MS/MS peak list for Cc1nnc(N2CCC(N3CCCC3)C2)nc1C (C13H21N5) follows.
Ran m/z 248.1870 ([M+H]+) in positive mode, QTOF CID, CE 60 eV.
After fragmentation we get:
Product m/z	68.0499	69.0450	70.0651	77.0388	78.0337	80.0498	81.0439	82.0532	84.0812	93.0455	94.0658	95.0605	96.0814	108.0562	109.0652	110.0715	136.0867	137.0828	151.0988	177.1151
abundance	19	11	16	7	88	11	14	7	100	14	9	37	73	21	6	79	14	26	25	8
ann	C4H6N+	-	C4H8N+	C6H5+	C5H4N+	C5H6N+	C4H5N2+	C4H6N2+	C5H10N+	C5H5N2+	C6H8N+	C5H7N2+	C6H10N+	C5H6N3+	C5H7N3+	C5H8N3+	C7H10N3+	C6H9N4+	C7H11N4+	C9H13N4+
Collision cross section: 157.4
